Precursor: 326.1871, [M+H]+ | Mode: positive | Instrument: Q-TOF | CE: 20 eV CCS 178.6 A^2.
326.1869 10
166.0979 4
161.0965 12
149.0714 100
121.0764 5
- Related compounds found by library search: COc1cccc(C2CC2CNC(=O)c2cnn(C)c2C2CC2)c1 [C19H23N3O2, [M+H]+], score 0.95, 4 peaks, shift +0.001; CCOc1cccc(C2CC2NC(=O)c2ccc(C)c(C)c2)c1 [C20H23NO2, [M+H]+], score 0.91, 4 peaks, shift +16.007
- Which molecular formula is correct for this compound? C19H23N3O2
- What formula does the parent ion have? C19H24N3O2+
- Write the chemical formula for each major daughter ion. 166.0979 C8H12N3O+, 161.0965 C11H13O+, 149.0714 C8H9N2O+, 121.0764 C7H9N2+
- Equivalents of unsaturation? 10
- Structure, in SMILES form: n1c(C2CC2)c(C(=O)NCC2(c3ccccc3OC)CC2)cn1C
